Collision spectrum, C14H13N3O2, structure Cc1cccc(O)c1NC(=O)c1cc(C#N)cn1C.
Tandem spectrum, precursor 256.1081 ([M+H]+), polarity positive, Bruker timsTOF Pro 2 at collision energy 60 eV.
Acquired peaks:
64.019, 7 / 77.039, 8 / 78.034, 100 / 79.029, 4 / 103.029, 6 / 105.045, 34 / 107.061, 2 / 133.040, 25
